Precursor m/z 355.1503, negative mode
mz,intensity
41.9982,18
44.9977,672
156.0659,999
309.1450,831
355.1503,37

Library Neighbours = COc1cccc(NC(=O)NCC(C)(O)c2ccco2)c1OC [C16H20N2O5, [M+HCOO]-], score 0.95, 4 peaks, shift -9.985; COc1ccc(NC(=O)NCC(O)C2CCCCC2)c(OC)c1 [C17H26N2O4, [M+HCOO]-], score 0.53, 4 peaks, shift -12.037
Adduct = [M+HCOO]-
Candidate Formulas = C10H23ClN6O3 (+0.3 ppm), C9H23N6O4P (+0.8 ppm), C15H22N2O5 (-2.5 ppm); 12 CHNOPSFCl formulas within 5 ppm
Formula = C15H22N2O5
Groups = alcohol; methoxy; urea; benzene ring
Smiles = OC1(CNC(=O)Nc2ccc(OC)cc2OC)CCOCC1
Instrument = Orbitrap ID-X
Collision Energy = NCE 15%
